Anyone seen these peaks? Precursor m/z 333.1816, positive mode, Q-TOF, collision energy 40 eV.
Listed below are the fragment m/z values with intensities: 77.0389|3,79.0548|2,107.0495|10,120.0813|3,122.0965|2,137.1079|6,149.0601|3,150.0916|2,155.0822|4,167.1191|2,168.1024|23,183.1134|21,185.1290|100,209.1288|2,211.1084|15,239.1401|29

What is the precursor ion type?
[M+H]+
What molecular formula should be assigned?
C18H24N2O4
Putative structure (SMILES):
O=C(CCOc1ccccc1)N1CCC2(CC1)CC(O)CNC2=O
